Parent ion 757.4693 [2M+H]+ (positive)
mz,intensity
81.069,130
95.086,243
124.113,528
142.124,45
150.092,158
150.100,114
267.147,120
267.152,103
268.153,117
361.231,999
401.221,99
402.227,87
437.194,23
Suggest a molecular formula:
C24H30N2O2
Key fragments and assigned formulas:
361.231 C24H29N2O+; 150.092 C9H12NO+; 142.124 C8H16NO+; 124.113 C8H14N+; 95.086 C7H11+; 81.069 C6H9+
Annotated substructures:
alcohol, urea, benzene ring, piperidine
Inferred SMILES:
c1cccc(C(CNC(=O)N2CCC(O)(C3CC3)CC2)Cc2ccccc2)c1
Instrument:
Bruker timsTOF Pro 2
Which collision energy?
60 eV
Collision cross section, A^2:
271.6
